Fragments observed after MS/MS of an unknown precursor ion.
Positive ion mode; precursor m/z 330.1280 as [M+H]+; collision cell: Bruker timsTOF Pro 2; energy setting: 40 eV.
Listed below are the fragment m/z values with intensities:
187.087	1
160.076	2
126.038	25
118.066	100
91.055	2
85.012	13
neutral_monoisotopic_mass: 329.1198. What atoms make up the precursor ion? C17H20N3O2S+. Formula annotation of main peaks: 126.038 C6H8NS+, 118.066 C8H8N+. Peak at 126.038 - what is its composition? C6H8NS+. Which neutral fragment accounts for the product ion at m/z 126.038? C11H12N2O2. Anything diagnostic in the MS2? 91.055 = benzyl/tropylium. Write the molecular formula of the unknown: C17H19N3O2S. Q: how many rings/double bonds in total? 10. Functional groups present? amide; benzene ring; thiazole. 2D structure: CC(=O)N1c2ccccc2CC1C(=O)NCc1nc(C)sc1C.
